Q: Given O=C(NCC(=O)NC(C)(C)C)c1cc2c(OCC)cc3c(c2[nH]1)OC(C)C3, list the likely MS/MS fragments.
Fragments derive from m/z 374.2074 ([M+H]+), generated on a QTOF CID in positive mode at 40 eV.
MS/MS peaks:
187.064 : 188 [C11H9NO2+]; 216.102 : 999 [C13H14NO2+]; 244.098 : 797 [C14H14NO3+]
